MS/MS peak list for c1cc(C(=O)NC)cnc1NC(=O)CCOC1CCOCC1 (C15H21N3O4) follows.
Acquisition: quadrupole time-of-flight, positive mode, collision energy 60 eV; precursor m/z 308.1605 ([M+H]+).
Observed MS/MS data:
66.0342 (9), 67.0549 (10), 78.0342 (47), 80.0500 (6), 83.0604 (8), 93.0453 (34), 95.0606 (31), 105.0451 (4), 106.0291 (7), 107.0612 (8), 108.0445 (4), 121.0404 (100), 123.0561 (13), 133.0405 (7), 134.0727 (3), 135.0561 (42), 150.0666 (4), 152.0827 (90), 164.0823 (16), 178.0609 (5)
